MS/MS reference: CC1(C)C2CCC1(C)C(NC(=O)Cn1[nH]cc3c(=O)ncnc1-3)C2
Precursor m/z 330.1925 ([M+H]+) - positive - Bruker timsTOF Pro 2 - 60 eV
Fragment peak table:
67.0546 7
77.0391 6
79.0545 32
81.0701 100
95.0861 29
119.0357 7
137.0467 10
149.0463 26
Ion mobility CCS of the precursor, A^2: 186.7
